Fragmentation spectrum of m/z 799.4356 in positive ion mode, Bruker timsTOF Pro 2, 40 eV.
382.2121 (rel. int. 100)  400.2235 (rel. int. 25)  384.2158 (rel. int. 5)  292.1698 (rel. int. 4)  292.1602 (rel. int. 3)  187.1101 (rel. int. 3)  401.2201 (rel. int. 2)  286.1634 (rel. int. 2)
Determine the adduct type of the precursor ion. [2M+H]+. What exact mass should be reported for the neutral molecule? 399.2158. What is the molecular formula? C22H29N3O4. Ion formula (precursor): C44H59N6O8+. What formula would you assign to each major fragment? 400.2235 C22H30N3O4+; 382.2121 C22H28N3O3+. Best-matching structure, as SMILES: O1C(C)Cc2c(C(=O)N(Cc3ccccc3)CC3(O)CCOCC3)n[nH]c2C1C.
